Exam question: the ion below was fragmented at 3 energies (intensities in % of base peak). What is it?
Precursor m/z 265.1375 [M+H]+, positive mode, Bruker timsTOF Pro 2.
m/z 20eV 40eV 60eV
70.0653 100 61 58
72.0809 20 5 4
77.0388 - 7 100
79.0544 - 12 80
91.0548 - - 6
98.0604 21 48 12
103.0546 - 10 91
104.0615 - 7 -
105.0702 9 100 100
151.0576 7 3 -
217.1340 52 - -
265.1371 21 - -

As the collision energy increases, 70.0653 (C4H8N+) gives way to 77.0388 (C6H5+) as the dominant ion.
1. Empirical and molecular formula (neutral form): C14H20N2OS
2. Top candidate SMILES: C(SC)c1cccc(CNC(=O)N2CCCC2)c1
3. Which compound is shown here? N-({3-[(methylsulfanyl)methyl]phenyl}methyl)pyrrolidine-1-carboxamide
